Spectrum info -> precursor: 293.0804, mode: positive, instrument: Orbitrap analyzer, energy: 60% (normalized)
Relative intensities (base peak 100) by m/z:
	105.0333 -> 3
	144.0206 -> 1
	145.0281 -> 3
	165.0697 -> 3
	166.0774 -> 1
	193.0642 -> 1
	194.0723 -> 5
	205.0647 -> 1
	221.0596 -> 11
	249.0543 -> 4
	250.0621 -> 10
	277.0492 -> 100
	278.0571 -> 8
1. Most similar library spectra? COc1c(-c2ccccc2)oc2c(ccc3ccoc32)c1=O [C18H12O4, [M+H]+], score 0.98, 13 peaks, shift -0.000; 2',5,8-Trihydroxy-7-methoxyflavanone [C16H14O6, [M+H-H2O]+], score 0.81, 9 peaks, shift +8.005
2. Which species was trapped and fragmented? [M+H]+
3. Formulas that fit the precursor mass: C18H12O4 (-1.5 ppm), C11H12N6O2S (-3.8 ppm), C13H15F3O2S (-4.7 ppm); 30 CHNOPSFCl formulas within 5 ppm
4. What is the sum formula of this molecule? C18H12O4
5. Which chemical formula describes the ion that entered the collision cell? C18H13O4+
6. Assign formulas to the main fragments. 278.0571 C17H10O4+; 277.0492 C17H9O4+; 250.0621 C16H10O3+
7. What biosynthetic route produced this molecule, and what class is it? Shikimates and Phenylpropanoids; Flavonoids
8. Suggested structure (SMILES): COc1c(-c2ccccc2)oc2c(ccc3occc32)c1=O
9. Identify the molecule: Karanjin
10. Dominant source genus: Pongamia
